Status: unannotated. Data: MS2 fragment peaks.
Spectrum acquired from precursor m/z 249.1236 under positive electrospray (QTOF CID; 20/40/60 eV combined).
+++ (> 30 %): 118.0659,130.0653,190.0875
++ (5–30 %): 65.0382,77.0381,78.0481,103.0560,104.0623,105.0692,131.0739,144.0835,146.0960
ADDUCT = [M+H]+
PRECURSOR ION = C13H17N2O3+
DIAGNOSTIC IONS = 77.0381 = phenyl
FORMULA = C13H16N2O3
NAME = N-{1-[3-(2-oxo-1,3-oxazolidin-3-yl)phenyl]ethyl}acetamide
SMILES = c1ccc(C(C)NC(C)=O)cc1N1CCOC1=O
